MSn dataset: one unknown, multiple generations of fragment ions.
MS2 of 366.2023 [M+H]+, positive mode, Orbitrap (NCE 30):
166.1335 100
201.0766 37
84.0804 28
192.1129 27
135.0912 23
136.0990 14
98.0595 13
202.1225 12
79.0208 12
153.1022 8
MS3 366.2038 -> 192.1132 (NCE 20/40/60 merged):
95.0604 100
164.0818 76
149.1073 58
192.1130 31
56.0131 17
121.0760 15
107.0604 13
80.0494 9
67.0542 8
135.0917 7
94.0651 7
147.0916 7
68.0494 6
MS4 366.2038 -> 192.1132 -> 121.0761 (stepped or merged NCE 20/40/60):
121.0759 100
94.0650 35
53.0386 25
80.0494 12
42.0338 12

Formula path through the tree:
C19H24N7O+ -(C9H10N4)-> C10H14N3O+ -(C3H5NO)-> C7H9N2+
- So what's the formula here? C19H23N7O
- Output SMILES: Cc1[nH]ncc1C1CCN(C(=O)Nc2cccc(-c3ncn(C)n3)c2)CC1
